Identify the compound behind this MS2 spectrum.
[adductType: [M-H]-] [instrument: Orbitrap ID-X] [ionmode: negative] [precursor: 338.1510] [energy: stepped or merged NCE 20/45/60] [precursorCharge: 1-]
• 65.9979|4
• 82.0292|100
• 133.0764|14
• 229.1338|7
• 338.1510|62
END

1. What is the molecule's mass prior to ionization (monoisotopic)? 339.1583
2. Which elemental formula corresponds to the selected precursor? C19H20N3O3-
3. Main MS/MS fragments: 229.1338 C14H17N2O-, 133.0764 C8H9N2-, 82.0292 C4H4NO-
4. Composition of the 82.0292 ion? C4H4NO-
5. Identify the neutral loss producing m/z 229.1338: C5H3NO2
6. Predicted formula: C19H21N3O3
7. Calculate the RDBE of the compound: 11
8. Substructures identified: amide, benzene ring
9. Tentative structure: C1CCC(C(=O)N2CCc3ccc(NC(=O)c4cnoc4C)cc32)C1
